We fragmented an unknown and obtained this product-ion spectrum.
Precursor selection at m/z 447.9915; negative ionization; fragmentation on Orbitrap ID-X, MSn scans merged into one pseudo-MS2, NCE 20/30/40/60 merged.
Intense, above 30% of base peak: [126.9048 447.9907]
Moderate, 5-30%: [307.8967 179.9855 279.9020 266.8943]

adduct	[M-H]-
neutral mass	449.0003
diagnostic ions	126.9048 = iodide
formula	C15H17ClIN3O3
groups	amide, phenol, aniline nitrogen, benzene ring, piperazine, aryl chloride
smiles	C=CC(=O)N1CCN(C(=O)CNc2cc(I)c(Cl)cc2O)CC1
name	K-Ras(G12C) inhibitor 12
